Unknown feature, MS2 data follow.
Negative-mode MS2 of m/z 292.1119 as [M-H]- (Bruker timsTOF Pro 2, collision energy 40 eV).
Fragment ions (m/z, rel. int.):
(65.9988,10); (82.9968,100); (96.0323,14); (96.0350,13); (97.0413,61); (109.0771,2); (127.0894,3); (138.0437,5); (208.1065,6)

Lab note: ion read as [M-H]-, so M = 292.1119 + 1.0073 = 293.1192 Da.
Elemental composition C14H19N3O2S (-2.1 ppm, RDBE 7), picked from 30 formulas within 10 ppm.
Can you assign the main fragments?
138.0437 C6H6N2O2-, loss of C8H12NS
97.0413 C4H5N2O-, loss of C10H13NOS
96.0323 C4H4N2O-, loss of C10H14NOS
82.9968 C4H3S-, loss of C10H15N3O2
65.9988 C3NO-, loss of C11H18N2OS
Fragment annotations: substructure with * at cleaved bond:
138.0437 *CC(=O)Nc1cc(C)no1
97.0413 *Nc1cc(C)no1
96.0323 *Nc1cc(C)no1
82.9968 *c1cccs1
What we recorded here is N-(3-methyl-1,2-oxazol-5-yl)-2-{[2-methyl-1-(thiophen-2-yl)propyl]amino}acetamide, with formula C14H19N3O2S and SMILES Cc1cc(NC(=O)CNC(c2cccs2)C(C)C)on1.
Alternative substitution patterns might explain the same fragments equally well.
